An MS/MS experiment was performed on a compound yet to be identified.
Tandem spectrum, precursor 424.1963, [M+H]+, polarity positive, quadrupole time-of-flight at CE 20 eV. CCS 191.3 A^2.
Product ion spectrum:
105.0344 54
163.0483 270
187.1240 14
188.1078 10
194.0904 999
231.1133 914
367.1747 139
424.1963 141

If [M+H]+ is correct, the neutral compound is 424.1963 - 1.0073 = 423.1890 Da.
Mass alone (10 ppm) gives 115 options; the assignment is C20H24F3N5O2, error +1.9 ppm, RDBE 10.
Product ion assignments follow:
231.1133 C13H15N2O2+, loss of C7H10F3N3
194.0904 C7H11F3N3+, loss of C13H14N2O2
163.0483 C6H6F3N2+, loss of C14H19N3O2
Candidate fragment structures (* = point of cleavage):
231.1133 *C(=O)NC1CCCN(C(=O)c2ccccc2)C1
194.0904 *N(C)Cc1cn(C)nc1C(F)(F)F
163.0483 *Cc1cn(C)nc1C(F)(F)F
Our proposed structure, c1(C(=O)N2CCCC(NC(=O)N(C)Cc3cn(C)nc3C(F)(F)F)C2)ccccc1, matches the formula C20H24F3N5O2.
